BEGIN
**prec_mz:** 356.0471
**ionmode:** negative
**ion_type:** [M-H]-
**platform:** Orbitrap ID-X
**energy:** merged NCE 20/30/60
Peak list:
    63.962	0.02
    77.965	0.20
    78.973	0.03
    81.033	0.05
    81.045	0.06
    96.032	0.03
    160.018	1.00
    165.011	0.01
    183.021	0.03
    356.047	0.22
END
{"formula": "C14H16ClN3O4S", "smiles": "Cn1cnc(S(=O)(=O)NCC(Cc2ccccc2Cl)C(=O)O)c1"}
